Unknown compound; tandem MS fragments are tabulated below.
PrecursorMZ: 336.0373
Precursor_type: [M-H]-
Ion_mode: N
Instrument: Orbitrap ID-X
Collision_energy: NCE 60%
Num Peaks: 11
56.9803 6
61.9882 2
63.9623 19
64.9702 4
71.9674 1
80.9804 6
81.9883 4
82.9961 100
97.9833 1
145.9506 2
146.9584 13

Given [M-H]-, one obtains M = 336.0373 + 1.0073 = 337.0446 Da.
Exam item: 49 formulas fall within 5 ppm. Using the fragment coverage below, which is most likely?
C15H15NO4S2 +1.0 ppm, 100%
C14H13FN3O2PS -1.3 ppm, 99%
C12H16FNO5S2 -2.4 ppm, 100%
C10H16ClN5O2S2 +3.5 ppm, 99%
Candidate C15H15NO4S2 preferred (+1.0 ppm, RDBE 9); candidates such as C12H16FNO5S2 achieve the same coverage only with more heteroatom kinds.
Product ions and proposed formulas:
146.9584 C4H3O2S2-, loss of C11H11NO2
82.9961 C4H3S-, loss of C11H11NO4S
80.9804 C4HS-, loss of C11H13NO4S
64.9702 HO2S-, loss of C15H13NO2S
63.9623 O2S-, loss of C15H14NO2S
Annotated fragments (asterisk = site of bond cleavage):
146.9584 *c1cc(S(*)(=O)=O)cs1
82.9961 *c1csc(*)c1
80.9804 *c1csc(*)c1
Confirmed: O=C(O)c1cc(S(=O)(=O)N(Cc2ccccc2)C2CC2)cs1 (C15H15NO4S2).
